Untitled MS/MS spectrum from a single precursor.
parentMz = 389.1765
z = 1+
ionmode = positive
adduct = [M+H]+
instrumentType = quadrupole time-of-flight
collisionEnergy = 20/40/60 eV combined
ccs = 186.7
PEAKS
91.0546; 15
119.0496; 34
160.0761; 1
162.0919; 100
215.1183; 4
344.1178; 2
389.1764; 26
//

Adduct [M+H]+ -> M = 389.1765 - 1.0073 = 388.1692 Da
Accurate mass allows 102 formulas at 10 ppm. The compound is C18H24N6O2S (+2.8 ppm, 10 rings plus double bonds).
What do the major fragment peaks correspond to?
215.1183 C13H15N2O+, loss of C5H10N4OS
162.0919 C10H12NO+, loss of C8H13N5OS
119.0496 C8H7O+, loss of C10H18N6OS
91.0546 C7H7+, loss of C11H18N6O2S; benzyl/tropylium
Result: 2-(4-{2-[(dimethylamino)methyl]benzoyl}piperazin-1-yl)-N-(1,3,4-thiadiazol-2-yl)acetamide | C18H24N6O2S | CN(C)Cc1ccccc1C(=O)N1CCN(CC(=O)Nc2nncs2)CC1
